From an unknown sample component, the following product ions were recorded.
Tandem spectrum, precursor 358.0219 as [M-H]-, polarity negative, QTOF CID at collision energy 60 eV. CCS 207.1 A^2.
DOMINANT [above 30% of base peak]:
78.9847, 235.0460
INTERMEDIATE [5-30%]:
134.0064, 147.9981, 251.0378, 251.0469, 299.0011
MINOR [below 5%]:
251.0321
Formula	C17H13NO4S2
Smiles	CS(=O)(=O)c1ccc(-c2csc(-c3cccc(C(=O)O)c3)n2)cc1
